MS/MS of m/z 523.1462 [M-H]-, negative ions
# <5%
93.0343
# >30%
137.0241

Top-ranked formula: C24H28O13. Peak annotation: 137.0241 C7H5O3-, 93.0343 C6H5O-. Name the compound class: Organooxygen compounds / Carbohydrates and carbohydrate conjugates. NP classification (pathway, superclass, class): Terpenoids / Meroterpenoids / Meromonoterpenoids. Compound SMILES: O=C(OCC1(O)COC(OC2C(Oc3ccc(O)cc3)OC(CO)C(O)C2O)C1O)c1ccc(O)cc1. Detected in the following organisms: Myrsine seguinii. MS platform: Orbitrap ID-X. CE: 30% (normalized).
